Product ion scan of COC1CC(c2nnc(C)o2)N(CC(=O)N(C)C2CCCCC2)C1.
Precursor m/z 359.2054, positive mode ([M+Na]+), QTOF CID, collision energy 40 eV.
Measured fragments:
- dominant (> 30 %): 359.2066 [C17H28N4NaO3+]; 253.1910 [C14H25N2O2+]; 139.0875 [C7H11N2O+]
- intermediate (5–30 %): 243.1483; 221.1660 [C13H21N2O+]; 114.0915 [C6H12NO+]; 80.0502 [C5H6N+]
- minor (≤ 5 %): 83.0860 [C6H11+]
